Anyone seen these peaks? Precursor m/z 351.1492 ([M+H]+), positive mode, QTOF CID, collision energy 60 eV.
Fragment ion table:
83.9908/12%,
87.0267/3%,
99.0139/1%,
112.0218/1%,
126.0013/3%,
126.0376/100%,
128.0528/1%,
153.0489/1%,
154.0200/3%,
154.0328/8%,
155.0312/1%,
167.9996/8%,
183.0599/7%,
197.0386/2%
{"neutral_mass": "350.1413", "precursor_ion": "C16H23N4O3S+", "formula": "C16H22N4O3S", "smiles": "CCCc1ncc(C(=O)N2CCOCC2c2nnc(C(C)C)o2)s1"}
